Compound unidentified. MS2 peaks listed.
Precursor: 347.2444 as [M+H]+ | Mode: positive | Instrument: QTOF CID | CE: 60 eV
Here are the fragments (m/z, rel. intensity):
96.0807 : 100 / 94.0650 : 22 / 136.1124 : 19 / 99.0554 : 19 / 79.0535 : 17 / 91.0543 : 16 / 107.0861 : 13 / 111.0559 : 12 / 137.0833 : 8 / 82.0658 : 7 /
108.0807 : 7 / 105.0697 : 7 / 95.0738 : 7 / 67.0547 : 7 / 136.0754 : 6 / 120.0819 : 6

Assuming [M+H]+, subtracting the adduct gives 347.2444 - 1.0073 = 346.2371 Da for the neutral.
For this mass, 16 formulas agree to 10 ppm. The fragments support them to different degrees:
C19H30N4O2 +0.7 ppm, 100%
C12H30N10S -1.3 ppm, 96%
C12H27FN10O +5.2 ppm, 100%
C15H26N10 +8.5 ppm, 96%
C14H28F2N8 -9.8 ppm, 96%
Parsimony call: C19H30N4O2 (+0.7 ppm, RDBE 7) beats C12H27FN10O, which covers the fragments equally but needs more heteroatom kinds.
Formulas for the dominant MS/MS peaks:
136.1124 C9H14N+, loss of C10H17N3O2
111.0559 C5H7N2O+, loss of C14H24N2O
107.0861 C8H11+, loss of C11H20N4O2
99.0554 C4H7N2O+, loss of C15H24N2O
96.0807 C6H10N+, loss of C13H21N3O2
94.0650 C6H8N+, loss of C13H23N3O2
91.0543 C7H7+, loss of C12H24N4O2
82.0658 C5H8N+, loss of C14H23N3O2
79.0535 C6H7+, loss of C13H24N4O2
Fragment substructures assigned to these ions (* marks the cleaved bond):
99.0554 *Nc1cc(C)on1
96.0807 *C(*)CN(C)C1CC1
94.0650 *C(*)CN(C)C1CC1
82.0658 *CN(C)C1CC1
Annotation: Cc1cc(NC(=O)CCN2CCC3(CC2)CC3CN(C)C2CC2)no1, C19H30N4O2
